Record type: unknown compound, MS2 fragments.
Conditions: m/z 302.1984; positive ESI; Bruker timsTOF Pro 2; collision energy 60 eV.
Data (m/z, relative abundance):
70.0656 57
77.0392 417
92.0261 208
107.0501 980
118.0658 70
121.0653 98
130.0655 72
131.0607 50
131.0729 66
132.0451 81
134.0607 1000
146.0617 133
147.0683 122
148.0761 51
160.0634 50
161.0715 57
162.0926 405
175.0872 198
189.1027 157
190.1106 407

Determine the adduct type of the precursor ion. [M+H]+. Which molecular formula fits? C16H23N5O. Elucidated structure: COc1cccc(N2CCN(Cc3nnc(C)n3C)CC2)c1. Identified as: 1-[(4,5-dimethyl-4H-1,2,4-triazol-3-yl)methyl]-4-(3-methoxyphenyl)piperazine.
